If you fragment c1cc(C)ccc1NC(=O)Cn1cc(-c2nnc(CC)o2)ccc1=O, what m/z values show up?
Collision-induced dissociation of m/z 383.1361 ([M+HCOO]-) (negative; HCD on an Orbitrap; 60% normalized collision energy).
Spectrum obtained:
peak_mz | rel_int | Annotation
---: | ---: | ---:
133.0400 | 1000 | C7H5N2O-
158.0603 | 545 | 
120.0448 | 510 | C7H6NO-
132.0322 | 350 | C7H4N2O-
41.9980 | 320 | CNO-
119.0244 | 275 | C6H3N2O-
148.0509 | 199 | C7H6N3O-
190.0614 | 187 | C9H8N3O2-
